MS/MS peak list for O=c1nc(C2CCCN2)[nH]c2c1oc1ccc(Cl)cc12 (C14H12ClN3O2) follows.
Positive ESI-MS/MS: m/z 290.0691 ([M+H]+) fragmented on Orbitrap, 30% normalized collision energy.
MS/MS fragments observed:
**large** 70.065 [C4H8N+]	221.011 [C10H6ClN2O2+]
**medium** 290.070 [C14H13ClN3O2+]
**small** 261.043 [C13H10ClN2O2+]	273.043 [C14H10ClN2O2+]
